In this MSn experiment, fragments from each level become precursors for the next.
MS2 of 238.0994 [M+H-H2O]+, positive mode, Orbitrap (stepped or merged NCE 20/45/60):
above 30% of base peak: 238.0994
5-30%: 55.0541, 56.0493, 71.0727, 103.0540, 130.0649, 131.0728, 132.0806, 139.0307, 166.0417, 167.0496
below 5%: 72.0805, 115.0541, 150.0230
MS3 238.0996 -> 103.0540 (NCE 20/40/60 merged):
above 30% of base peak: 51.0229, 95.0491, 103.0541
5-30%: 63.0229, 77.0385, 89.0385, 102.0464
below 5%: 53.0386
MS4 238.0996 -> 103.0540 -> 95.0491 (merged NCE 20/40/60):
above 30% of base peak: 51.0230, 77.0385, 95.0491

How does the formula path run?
C13H17ClNO+ -(C5H10ClNO)-> C8H7+
1. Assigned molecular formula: C13H18ClNO2
2. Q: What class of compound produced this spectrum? Organic oxygen compounds > Organooxygen compounds > Carbonyl compounds
3. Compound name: hydroxybupropion
4. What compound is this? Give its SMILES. CC(NC(C)(C)CO)C(=O)c1cccc(Cl)c1
